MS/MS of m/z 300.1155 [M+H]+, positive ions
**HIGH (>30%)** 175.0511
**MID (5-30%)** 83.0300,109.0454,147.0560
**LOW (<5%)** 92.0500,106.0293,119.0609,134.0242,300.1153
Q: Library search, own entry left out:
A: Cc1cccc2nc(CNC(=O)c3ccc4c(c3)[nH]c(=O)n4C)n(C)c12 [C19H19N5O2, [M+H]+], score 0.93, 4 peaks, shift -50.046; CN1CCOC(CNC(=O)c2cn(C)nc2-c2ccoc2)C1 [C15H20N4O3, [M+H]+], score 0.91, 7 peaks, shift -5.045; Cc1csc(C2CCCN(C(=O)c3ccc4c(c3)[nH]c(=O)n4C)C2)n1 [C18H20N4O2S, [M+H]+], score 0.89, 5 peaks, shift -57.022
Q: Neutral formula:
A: C16H14FN3O2
Q: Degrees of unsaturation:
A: 11
Q: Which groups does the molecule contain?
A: amide; benzene ring; furan; pyrazole; aryl fluoride
Q: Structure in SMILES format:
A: Cn1cc(C(=O)NCc2cccc(F)c2)c(-c2ccoc2)n1
Q: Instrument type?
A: Bruker timsTOF Pro 2
Q: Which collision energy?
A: stepped 20/40/60 eV
Q: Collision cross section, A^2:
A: 169.3
